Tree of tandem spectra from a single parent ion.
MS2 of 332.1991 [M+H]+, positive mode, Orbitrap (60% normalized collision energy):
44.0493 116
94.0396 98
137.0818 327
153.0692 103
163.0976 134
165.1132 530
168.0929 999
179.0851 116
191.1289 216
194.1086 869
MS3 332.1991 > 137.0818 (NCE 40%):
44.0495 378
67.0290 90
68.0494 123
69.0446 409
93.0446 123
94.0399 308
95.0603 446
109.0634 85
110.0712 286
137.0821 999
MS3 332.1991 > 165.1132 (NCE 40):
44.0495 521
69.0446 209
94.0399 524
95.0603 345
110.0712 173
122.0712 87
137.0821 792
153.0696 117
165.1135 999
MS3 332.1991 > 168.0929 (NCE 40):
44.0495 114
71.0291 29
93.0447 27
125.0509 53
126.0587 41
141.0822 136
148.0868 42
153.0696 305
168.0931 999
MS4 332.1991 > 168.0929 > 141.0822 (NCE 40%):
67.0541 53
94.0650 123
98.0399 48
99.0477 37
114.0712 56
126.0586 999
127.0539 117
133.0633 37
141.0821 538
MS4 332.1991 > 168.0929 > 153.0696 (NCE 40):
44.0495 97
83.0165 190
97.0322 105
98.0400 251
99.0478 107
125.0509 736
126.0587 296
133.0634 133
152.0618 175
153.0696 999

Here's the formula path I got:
C16H23FN7+ -(C10H14FN3)-> C6H9N4+
C16H23FN7+ -(C8H10FN3)-> C8H13N4+
C16H23FN7+ -(C8H12N4)-> C8H11FN3+ -(CHN)-> C7H10FN2+
C16H23FN7+ -(C8H12N4)-> C8H11FN3+ -(CH3)-> C7H8FN3+
Formula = C16H22FN7
Smiles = CCNc1nccc(N2CCN(c3ncnc(CC)c3F)CC2)n1
